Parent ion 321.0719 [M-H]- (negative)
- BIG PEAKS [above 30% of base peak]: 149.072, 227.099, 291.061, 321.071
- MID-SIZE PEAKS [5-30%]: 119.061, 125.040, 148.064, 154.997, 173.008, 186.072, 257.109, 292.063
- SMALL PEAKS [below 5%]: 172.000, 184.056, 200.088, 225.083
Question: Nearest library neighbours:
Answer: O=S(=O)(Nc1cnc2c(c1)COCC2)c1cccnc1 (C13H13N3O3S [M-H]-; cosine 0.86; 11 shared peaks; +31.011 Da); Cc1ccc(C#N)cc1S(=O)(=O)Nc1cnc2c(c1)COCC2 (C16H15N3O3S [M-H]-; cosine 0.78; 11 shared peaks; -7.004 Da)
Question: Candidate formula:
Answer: C15H15FN2O3S
Question: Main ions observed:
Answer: 291.061 C14H12FN2O2S-; 173.008 C7H6FO2S-; 172.000 C7H5FO2S-; 154.997 C7H4FOS-; 149.072 C8H9N2O-; 148.064 C8H8N2O-; 119.061 C7H7N2-
Question: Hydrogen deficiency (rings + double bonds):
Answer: 9
Question: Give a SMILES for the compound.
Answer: c1c(F)ccc(C)c1S(=O)(=O)Nc1cnc2c(c1)COCC2
Question: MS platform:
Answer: Bruker timsTOF Pro 2
Question: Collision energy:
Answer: 40 eV
Question: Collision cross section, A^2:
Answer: 170.2
